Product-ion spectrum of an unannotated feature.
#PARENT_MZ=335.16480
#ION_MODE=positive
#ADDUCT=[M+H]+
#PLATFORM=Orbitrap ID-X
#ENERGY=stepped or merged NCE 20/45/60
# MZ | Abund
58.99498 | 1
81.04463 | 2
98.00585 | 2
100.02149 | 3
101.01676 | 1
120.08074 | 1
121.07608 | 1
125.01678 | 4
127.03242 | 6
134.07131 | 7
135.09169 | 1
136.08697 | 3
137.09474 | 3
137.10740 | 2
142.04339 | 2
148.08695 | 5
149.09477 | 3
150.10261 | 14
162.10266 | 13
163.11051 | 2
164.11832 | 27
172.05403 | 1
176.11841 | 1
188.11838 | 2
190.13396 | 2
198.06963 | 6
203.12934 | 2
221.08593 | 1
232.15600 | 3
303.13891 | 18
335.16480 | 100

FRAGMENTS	303.13891 C14H19N6S+; 198.06963 C8H12N3OS+; 164.11832 C9H14N3+; 162.10266 C9H12N3+; 150.10261 C8H12N3+; 148.08695 C8H10N3+; 134.07131 C7H8N3+; 125.01678 C5H5N2S+
FORMULA	C15H22N6OS
RDBE	8
SMILES	CCc1c(C)ncnc1N1CCN(c2nc(COC)ns2)CC1
